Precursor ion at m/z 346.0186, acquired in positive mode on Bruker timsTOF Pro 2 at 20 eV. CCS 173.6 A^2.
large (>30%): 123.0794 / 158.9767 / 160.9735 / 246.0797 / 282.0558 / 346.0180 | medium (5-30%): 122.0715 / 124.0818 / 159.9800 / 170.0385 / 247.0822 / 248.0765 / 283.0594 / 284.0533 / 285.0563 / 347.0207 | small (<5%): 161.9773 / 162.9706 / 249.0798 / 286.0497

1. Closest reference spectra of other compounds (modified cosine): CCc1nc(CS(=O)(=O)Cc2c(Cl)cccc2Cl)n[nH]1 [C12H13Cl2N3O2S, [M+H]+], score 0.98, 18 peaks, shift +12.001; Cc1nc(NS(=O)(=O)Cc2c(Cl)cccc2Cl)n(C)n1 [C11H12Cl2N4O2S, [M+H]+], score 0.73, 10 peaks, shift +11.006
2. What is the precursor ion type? [M+H]+
3. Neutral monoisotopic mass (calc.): 345.0106
4. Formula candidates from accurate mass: C11H11F4NO3S2 (-0.9 ppm), C13H13Cl2N3O2S (+2.2 ppm), C14H11ClF2NO3P (-5.8 ppm); 115 CHNOPSFCl formulas within 10 ppm
5. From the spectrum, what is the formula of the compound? C13H13Cl2N3O2S
6. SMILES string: O=S(=O)(Cc1nc(C2CC2)n[nH]1)Cc1c(Cl)cccc1Cl
